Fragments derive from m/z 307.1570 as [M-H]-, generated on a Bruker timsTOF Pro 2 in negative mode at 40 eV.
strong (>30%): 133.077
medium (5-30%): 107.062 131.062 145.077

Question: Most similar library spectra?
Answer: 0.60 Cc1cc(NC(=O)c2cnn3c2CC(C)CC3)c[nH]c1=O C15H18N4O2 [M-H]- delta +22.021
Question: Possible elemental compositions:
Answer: C10H22ClFN8 (+0.9 ppm), C18H20N4O (+1.8 ppm), C8H21FN10S (-4.1 ppm); 24 CHNOPSFCl formulas within 10 ppm
Question: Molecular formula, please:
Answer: C18H20N4O
Question: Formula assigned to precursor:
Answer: C18H19N4O-
Question: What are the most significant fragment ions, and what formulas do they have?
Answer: 133.077 C8H9N2-; 131.062 C8H7N2-; 107.062 C6H7N2-
Question: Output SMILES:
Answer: Cc1ncc(C(=O)NC2Cc3ccccc3C2N)c(C2CC2)n1
